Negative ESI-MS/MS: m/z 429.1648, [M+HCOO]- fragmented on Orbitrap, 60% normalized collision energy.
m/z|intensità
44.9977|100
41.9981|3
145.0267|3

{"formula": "C19H23F3N2O3", "groups": "amide; benzene ring; piperidine; trifluoromethyl", "smiles": "O=C(NC1CCN(C(=O)c2ccccc2C(F)(F)F)CC1)C1CCOCC1"}
